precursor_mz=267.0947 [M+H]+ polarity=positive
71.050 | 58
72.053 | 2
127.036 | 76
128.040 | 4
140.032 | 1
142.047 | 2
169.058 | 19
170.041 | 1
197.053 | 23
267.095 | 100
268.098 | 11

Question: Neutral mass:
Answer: 266.0867
Question: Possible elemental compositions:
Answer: C16H14N2S (-1.3 ppm), C13H12F2N2O2 (+2.8 ppm), C11H17F2O3P (-3.4 ppm), C12H17ClF2O2 (-4.1 ppm), C10H16ClF5 (+5.1 ppm); 25 CHNOPSFCl formulas within 10 ppm
Question: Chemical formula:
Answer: C13H12F2N2O2
Question: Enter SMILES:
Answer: Fc1cccc(F)c1Cc1noc(C2CCCO2)n1
Question: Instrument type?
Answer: Bruker timsTOF Pro 2
Question: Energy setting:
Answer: 20 eV
Question: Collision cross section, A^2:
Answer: 153.3
